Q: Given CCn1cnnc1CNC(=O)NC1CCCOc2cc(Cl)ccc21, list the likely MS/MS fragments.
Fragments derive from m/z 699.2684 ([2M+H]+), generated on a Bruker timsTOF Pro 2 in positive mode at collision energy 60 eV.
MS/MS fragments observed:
data:
- [98.073, 6, "C4H8N3+"]
- [110.070, 8, "C5H8N3+"]
- [111.078, 3]
- [118.071, 3]
- [127.018, 3]
- [127.098, 100, "C5H11N4+"]
- [148.084, 2]
- [153.077, 52, "C6H9N4O+"]
- [170.105, 80, "C6H12N5O+"]
